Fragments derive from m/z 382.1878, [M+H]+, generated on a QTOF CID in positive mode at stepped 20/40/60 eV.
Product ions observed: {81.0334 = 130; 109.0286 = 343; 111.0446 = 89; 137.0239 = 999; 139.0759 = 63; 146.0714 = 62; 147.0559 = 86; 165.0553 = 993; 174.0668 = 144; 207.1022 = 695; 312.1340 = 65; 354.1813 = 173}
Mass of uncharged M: 381.1801. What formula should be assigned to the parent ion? C20H24N5O3+. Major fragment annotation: 207.1022 C12H15O3+, 165.0553 C9H9O3+, 139.0759 C8H11O2+. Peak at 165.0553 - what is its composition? C9H9O3+. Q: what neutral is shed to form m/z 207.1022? C8H9N5. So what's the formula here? C20H23N5O3. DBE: 12. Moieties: amide; benzene ring. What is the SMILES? CCCOc1ccc(C(=O)Nc2cc(-n3cnnn3)ccc2C)cc1OCC. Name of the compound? 3-ethoxy-N-[2-methyl-5-(1H-1,2,3,4-tetrazol-1-yl)phenyl]-4-propoxybenzamide.
